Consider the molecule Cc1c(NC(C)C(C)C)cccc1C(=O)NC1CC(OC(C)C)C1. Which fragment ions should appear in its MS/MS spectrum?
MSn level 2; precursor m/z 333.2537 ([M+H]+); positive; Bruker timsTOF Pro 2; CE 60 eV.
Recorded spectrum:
- above 30% of base peak: 77.040; 79.055; 93.058; 106.066; 108.081; 118.066; 146.097
- 5-30%: 91.055; 132.082; 133.089; 134.097; 160.113
